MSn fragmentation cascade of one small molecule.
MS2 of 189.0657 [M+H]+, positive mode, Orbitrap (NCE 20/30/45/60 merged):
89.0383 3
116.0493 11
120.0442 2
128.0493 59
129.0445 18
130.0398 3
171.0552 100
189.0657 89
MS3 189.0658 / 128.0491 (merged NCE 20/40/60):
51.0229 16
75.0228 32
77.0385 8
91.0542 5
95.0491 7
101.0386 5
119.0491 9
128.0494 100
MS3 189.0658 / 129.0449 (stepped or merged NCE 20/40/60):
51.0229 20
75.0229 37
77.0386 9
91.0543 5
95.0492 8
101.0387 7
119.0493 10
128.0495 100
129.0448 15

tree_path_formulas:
C10H9N2O2+, minus CH3NO2 gives C9H6N+
C10H9N2O2+, minus C2H4O2 gives C8H5N2+
{"formula": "C10H8N2O2", "smiles": "Nc1c(C(=O)O)cnc2ccccc12", "name": "4-aminoquinoline-3-carboxylic Acid"}
